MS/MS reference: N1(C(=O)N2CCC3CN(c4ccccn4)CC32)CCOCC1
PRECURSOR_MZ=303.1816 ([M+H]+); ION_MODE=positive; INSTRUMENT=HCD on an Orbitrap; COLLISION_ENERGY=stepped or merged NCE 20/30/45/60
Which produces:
mz,intensity,formula
70.0284,26,C3H4NO+
94.0648,5,C6H8N+
107.0600,8,C6H7N2+
114.0547,13,C5H8NO2+
145.0757,8,C9H9N2+
146.0709,13,C8H8N3+
159.0914,4,C10H11N2+
171.0915,6,C11H11N2+
174.0661,8,
188.1180,39,C11H14N3+
216.1131,54,C12H14N3O+
303.1814,100,C16H23N4O2+
